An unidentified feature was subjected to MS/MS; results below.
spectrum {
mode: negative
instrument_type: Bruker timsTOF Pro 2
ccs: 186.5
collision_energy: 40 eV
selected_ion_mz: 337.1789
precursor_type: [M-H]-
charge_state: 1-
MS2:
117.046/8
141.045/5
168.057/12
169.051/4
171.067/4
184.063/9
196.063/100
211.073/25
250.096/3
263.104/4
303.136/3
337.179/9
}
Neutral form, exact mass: 338.1855. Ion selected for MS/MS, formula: C18H21N6O-. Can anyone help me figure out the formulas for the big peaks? 263.104 C14H11N6-, 211.073 C10H7N6-, 196.063 C10H6N5-, 184.063 C9H6N5-, 171.067 C9H7N4-. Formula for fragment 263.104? C14H11N6-. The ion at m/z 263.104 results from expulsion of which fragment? C4H10O. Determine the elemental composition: C18H22N6O. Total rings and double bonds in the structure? 11. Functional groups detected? aniline nitrogen, pyridine. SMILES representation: CC1(C)CCCC(CNc2ccc3nnc(-c4ccncc4)n3n2)O1.
